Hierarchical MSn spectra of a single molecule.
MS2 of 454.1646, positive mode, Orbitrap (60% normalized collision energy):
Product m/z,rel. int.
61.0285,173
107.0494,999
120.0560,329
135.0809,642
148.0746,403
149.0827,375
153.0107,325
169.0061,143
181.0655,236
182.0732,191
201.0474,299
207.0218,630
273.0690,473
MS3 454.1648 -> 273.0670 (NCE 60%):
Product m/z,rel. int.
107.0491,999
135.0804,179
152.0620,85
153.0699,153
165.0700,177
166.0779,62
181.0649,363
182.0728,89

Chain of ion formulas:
C22H29ClNO7+ -(C6H15NO5)-> C16H14ClO2+
adduct	[M+NH4]+
formula	C22H25ClO7
smiles	CCOc1ccc(Cc2cc(C34OCC(CO)(O3)C(O)C(O)C4O)ccc2Cl)cc1
name	Ertugliflozin
